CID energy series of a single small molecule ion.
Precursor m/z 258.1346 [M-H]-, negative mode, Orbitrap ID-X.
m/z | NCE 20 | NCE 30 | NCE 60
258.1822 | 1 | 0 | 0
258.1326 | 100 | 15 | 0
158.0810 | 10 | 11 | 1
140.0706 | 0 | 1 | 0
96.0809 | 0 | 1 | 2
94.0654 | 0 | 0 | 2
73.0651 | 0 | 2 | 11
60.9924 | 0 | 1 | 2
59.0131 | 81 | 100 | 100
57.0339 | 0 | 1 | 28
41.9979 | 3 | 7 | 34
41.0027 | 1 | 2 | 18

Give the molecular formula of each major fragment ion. 41.9979 CNO-, 41.0027 C2HO-
Based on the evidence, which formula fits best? C12H21NO5
Any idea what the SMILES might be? CC(C)(C)OC(=O)N1CCC(O)(CC(=O)O)CC1
